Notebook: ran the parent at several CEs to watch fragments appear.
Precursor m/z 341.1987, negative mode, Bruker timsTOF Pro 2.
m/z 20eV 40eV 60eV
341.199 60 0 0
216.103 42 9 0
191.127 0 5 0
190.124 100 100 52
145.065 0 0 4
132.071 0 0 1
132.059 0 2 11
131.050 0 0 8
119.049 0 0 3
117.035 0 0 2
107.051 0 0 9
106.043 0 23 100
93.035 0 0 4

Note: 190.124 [C12H16NO-] is the top peak at low CE, replaced by 106.043 [C5H4N3-] once the energy is high.
adduct	[M-H]-
fragments	216.103 C13H14NO2-; 190.124 C12H16NO-; 132.059 C7H6N3-; 106.043 C5H4N3-
formula	C19H26N4O2
smiles	Cc1nn(C)c(C)c1NC(=O)N1CCCCC1Cc1ccc(O)cc1
